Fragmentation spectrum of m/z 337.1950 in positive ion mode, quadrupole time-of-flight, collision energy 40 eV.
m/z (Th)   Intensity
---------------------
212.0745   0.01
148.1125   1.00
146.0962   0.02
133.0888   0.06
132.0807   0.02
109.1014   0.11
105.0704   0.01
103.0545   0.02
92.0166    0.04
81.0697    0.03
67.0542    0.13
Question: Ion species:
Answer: [M+H]+
Question: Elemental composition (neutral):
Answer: C18H28N2O2S
Question: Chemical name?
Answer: N,N-dimethyl-4-[1-({spiro[3.4]octan-1-yl}amino)ethyl]benzene-1-sulfonamide
Question: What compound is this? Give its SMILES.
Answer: CC(NC1CCC12CCCC2)c1ccc(S(=O)(=O)N(C)C)cc1
